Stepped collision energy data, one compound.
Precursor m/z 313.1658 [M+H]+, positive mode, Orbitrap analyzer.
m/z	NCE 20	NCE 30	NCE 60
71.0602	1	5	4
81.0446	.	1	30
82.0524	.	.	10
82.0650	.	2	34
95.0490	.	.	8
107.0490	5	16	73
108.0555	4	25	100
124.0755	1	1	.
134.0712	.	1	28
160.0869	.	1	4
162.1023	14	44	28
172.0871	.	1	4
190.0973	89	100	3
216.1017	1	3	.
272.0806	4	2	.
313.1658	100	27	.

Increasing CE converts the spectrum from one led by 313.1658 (C17H21N4O2+) to one led by 108.0555 (C5H6N3+).
1. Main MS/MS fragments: 190.0973 C10H12N3O+; 162.1023 C9H12N3+; 134.0712 C7H8N3+; 108.0555 C5H6N3+; 107.0490 C7H7O+; 82.0650 C5H8N+; 81.0446 C4H5N2+
2. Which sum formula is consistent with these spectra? C17H20N4O2
3. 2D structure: O=C(NCc1cccc(O)c1)C1CCN(c2cnccn2)CC1
